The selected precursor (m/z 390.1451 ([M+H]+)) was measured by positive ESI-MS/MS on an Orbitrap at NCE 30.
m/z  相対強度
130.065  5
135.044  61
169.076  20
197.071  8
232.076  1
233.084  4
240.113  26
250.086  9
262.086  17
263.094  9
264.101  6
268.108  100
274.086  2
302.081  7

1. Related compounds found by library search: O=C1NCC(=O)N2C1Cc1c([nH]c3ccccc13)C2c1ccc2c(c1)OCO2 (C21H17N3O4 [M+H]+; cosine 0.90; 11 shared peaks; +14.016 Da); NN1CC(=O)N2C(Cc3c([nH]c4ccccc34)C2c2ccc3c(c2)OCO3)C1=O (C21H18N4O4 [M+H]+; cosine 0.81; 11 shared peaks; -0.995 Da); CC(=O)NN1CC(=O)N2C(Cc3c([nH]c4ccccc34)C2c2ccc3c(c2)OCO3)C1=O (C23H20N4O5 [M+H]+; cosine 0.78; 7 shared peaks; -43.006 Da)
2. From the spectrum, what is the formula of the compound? C22H19N3O4
3. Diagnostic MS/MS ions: 130.065 = indolylmethyl (quinolinium)
4. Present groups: lactam; benzene ring; indole; piperazine
5. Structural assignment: CN1CC(=O)N2C(Cc3c([nH]c4ccccc34)C2c2ccc3c(c2)OCO3)C1=O
6. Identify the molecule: Tadalafil
